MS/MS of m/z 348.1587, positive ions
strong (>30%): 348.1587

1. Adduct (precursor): [M+H]+
2. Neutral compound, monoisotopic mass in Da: 347.1521
3. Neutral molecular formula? C22H21NO3
4. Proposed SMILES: CCCCc1c(O)[nH]c(-c2ccccc2)c(C(=O)c2ccccc2)c1=O
5. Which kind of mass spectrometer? Orbitrap ID-X
6. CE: 20% (normalized)
